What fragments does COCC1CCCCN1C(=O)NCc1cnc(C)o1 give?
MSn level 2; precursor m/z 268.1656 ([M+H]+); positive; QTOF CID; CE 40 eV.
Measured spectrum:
**tall (over 30%)** 98.097 [C6H12N+]
**medium (5 to 30%)** 141.103 [C7H13N2O+]	130.123 [C7H16NO+]	128.107 [C7H14NO+]	96.081 [C6H10N+]	96.045 [C5H6NO+]	81.070 [C6H9+]	79.055 [C6H7+]
**short (up to 5%)** 139.051 [C6H7N2O2+]	70.066 [C4H8N+]
CCS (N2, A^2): 164.0
